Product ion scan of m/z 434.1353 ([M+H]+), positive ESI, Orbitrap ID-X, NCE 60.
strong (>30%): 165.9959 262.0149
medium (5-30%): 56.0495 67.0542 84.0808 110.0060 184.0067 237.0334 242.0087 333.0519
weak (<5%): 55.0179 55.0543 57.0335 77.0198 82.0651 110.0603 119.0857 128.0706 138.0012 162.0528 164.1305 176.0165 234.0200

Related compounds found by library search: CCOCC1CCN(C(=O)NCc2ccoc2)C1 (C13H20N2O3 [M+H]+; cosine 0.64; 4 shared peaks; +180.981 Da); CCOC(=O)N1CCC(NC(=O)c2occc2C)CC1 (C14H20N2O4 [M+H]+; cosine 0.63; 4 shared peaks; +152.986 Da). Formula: C18H22F3N3O4S. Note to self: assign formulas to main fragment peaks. 333.0519 C13H12F3N2O3S+; 262.0149 C10H7F3NO2S+; 84.0808 C5H10N+; 67.0542 C5H7+; 56.0495 C3H6N+. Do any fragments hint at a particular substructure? 84.0808 = tetrahydropyridinium (piperidine type). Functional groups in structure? amide; alcohol; piperidine; thiophene; pyrimidine; trifluoromethyl. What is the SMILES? CCn1c(=O)c2c(C)c(C(=O)N3CCC(O)CC3)sc2n(CCC(F)(F)F)c1=O.
